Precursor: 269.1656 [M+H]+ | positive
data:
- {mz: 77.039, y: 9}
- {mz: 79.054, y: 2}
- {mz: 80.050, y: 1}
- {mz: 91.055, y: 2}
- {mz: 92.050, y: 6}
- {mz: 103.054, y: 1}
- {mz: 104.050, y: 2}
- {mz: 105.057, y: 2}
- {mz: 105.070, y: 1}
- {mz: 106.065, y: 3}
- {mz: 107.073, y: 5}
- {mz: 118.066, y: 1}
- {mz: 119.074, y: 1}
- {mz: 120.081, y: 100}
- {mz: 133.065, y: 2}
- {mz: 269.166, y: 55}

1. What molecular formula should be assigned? C17H20N2O
2. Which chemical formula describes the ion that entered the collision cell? C17H21N2O+
3. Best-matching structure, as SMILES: n1cc(CCNC(=O)c2ccc(CC)cc2)ccc1C
4. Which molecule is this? 4-ethyl-N-[2-(6-methylpyridin-3-yl)ethyl]benzamide
5. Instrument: Bruker timsTOF Pro 2
6. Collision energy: 20/40/60 eV combined
7. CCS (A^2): 168.5
